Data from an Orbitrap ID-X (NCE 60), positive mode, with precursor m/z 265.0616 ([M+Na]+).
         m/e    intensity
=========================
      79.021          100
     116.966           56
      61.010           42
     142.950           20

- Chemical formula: C10H14N2O3S
- rdbe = 5
- Identify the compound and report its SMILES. CC(C)(C)C(=O)Nc1nc(CC(=O)O)cs1
